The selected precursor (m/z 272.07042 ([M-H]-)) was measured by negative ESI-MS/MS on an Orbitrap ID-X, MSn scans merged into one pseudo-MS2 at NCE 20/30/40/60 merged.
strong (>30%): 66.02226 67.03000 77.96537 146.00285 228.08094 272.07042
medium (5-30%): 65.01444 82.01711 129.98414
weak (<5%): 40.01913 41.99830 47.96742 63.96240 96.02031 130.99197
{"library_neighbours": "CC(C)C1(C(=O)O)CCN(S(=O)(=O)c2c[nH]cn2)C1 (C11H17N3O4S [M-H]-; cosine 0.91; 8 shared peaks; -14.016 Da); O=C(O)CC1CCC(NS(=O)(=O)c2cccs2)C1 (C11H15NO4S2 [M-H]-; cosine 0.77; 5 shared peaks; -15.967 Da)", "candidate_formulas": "C10H15N3O4S (-2.3 ppm), C11H16FN3S2 (+2.7 ppm), C9H18F2NO2PS (+4.8 ppm); 18 CHNOPSFCl formulas within 5 ppm", "formula": "C10H15N3O4S", "precursor_ion": "C10H14N3O4S-", "fragments": "228.08094 C9H14N3O2S-, 146.00285 C3H4N3O2S-, 77.96537 NO2S-", "neutral_losses": "CO2 (carbon dioxide) to 228.08094", "groups": "carboxylic acid; sulfonamide; pyrrolidine; imidazole", "smiles": "CCC1(C(=O)O)CCN(S(=O)(=O)c2cnc[nH]2)C1", "name": "3-ethyl-1-(1H-imidazole-4-sulfonyl)pyrrolidine-3-carboxylic acid"}
